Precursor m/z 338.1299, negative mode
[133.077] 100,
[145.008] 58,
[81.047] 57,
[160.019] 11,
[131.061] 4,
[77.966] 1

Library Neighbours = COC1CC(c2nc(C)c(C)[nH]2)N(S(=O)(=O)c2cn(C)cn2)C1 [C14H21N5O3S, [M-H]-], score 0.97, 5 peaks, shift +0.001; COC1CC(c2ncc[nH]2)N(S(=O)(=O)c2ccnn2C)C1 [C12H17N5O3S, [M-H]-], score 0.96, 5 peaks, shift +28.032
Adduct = [M-H]-
Formula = C14H21N5O3S
Precursor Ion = C14H20N5O3S-
Smiles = COC1CC(c2nc(C)c(C)[nH]2)N(S(=O)(=O)c2ccnn2C)C1
Instrument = Bruker timsTOF Pro 2
Collision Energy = 40 eV
Ccs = 179.4
